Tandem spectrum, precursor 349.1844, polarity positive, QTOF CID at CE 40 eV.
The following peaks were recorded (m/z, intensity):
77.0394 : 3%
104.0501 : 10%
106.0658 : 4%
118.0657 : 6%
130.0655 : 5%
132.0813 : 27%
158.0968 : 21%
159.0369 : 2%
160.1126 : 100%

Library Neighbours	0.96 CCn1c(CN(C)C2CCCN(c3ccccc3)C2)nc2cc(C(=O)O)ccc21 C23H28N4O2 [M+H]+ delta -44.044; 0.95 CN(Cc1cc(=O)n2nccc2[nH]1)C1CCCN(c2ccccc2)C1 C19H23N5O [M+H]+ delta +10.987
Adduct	[M+H]+
Candidate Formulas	C13H28N6OS2 (+1.5 ppm), C18H22F2N4O (+2.7 ppm), C18H30F2S2 (+4.1 ppm), C19H31Cl2F (-4.5 ppm), C15H29ClN4OS (+5.9 ppm); 42 CHNOPSFCl formulas within 10 ppm
Formula	C18H22F2N4O
Fragments	160.1126 C11H14N+; 158.0968 C11H12N+; 132.0813 C9H10N+; 130.0655 C9H8N+; 118.0657 C8H8N+
Smiles	FC(F)Cn1nccc1C(=O)N(C)C1CCCN(c2ccccc2)C1
